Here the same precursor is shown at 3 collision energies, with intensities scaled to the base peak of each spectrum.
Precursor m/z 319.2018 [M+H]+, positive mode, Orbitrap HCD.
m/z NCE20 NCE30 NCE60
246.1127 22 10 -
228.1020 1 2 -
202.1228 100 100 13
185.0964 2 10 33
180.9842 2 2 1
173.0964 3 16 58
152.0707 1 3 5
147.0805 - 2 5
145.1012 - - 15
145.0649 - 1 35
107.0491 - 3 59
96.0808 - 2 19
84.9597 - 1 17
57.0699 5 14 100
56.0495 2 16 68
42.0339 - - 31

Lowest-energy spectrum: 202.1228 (C13H16NO+) on top. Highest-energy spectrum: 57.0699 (C4H9+) on top.
{"formula": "C18H26N2O3", "smiles": "CC(C)(C)OC(=O)N1CCC2(CC1)CC(N)c1ccccc1O2"}
